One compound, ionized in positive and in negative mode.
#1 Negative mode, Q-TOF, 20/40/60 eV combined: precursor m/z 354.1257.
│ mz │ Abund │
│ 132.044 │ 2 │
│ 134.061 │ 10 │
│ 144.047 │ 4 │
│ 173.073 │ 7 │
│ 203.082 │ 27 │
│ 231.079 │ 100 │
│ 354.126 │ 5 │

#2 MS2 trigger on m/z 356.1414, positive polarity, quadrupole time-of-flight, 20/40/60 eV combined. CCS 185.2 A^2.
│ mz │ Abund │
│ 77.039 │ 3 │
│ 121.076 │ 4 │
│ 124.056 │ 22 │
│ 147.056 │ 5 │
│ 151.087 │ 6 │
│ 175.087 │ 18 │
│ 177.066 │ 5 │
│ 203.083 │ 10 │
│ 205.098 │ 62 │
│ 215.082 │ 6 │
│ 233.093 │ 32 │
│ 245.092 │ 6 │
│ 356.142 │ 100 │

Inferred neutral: 355.1330 from 354.1257 as [M-H]-, 355.1341 from 356.1414 as [M+H]+
Question: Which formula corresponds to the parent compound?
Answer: C19H18FN3O3
Question: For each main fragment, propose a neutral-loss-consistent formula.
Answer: from the [M+H]+ precursor, 245.092 C13H13N2O3+; 233.093 C12H13N2O3+; 177.066 C9H9N2O2+; 147.056 C8H7N2O+; 124.056 C7H7FN+
Question: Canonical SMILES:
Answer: O=C(Nc1cnc2c(c1)COCC2)C1CC(=O)N(c2ccccc2F)C1
